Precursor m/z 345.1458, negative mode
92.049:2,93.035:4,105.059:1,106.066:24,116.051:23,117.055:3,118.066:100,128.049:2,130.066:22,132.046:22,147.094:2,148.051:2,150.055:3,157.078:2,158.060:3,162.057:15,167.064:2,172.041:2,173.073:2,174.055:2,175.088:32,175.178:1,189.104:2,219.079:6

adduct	[M-H]-
neutral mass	346.1529
candidate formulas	C18H22N2O5 (+0.6 ppm), C15H23FN2O6 (-2.7 ppm), C13H22F4N2O4 (+4.4 ppm), C16H21F3N2O3 (+7.7 ppm); 68 CHNOPSFCl formulas within 10 ppm
formula	C18H22N2O5
smiles	COC1(CC(=O)NC2CCc3cc(C(=O)O)ccc3NC2=O)CCC1
name	3-[2-(1-methoxycyclobutyl)acetamido]-2-oxo-2,3,4,5-tetrahydro-1H-1-benzazepine-7-carboxylic acid
instrument	Bruker timsTOF Pro 2
collision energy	60 eV
ccs	188.6
